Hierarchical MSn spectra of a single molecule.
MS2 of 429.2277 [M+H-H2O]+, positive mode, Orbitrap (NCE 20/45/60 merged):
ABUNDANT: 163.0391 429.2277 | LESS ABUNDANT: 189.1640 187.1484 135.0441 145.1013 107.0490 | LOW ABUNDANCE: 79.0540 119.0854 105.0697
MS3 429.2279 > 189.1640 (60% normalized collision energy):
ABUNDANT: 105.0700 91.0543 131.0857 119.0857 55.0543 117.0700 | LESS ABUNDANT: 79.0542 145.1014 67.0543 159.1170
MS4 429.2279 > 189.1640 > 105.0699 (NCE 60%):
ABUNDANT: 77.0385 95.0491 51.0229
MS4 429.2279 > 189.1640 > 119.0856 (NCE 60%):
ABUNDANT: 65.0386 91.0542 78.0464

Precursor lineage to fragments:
C25H33O6+ -(C11H12O6)-> C14H21+ -(C6H12)-> C8H9+
C25H33O6+ -(C11H12O6)-> C14H21+ -(C5H10)-> C9H11+
Question: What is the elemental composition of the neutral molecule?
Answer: C25H34O7
Question: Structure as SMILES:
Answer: CC(=O)OC1C(O)CC2(C)C(CCC(C)C23Cc2c(O)cc(CO)c(C=O)c2O3)C1(C)C
